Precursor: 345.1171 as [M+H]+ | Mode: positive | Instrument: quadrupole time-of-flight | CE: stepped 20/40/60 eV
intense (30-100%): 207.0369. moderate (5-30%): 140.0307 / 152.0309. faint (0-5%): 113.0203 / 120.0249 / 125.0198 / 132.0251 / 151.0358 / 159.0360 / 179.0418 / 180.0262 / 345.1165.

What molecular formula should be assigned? C17H14F2N4O2. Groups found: amide; methoxy; benzene ring; pyridine; pyrazole; aryl fluoride. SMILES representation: COc1ncccc1N(C)C(=O)c1cnn(-c2ccc(F)cc2F)c1.
